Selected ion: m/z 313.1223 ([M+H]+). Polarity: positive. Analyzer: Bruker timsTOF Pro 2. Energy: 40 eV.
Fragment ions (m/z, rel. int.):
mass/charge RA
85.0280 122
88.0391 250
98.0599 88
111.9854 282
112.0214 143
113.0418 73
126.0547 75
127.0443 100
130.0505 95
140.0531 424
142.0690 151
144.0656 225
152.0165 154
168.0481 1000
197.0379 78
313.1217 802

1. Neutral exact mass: 312.1144
2. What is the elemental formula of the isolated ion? C14H21N2O4S+
3. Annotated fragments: 168.0481 C8H10NOS+, 144.0656 C6H10NO3+, 140.0531 C7H10NS+, 111.9854 C4H2NOS+, 88.0391 C3H6NO2+
4. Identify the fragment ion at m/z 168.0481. C8H10NOS+
5. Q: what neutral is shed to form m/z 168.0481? C6H11NO3
6. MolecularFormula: C14H20N2O4S
7. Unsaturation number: 6
8. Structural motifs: carboxylic acid, amide, morpholine, thiazole
9. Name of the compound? 2-[4-(4-tert-butyl-1,3-thiazole-5-carbonyl)morpholin-2-yl]acetic acid
10. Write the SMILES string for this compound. C(C(=O)O)C1CN(C(=O)c2scnc2C(C)(C)C)CCO1
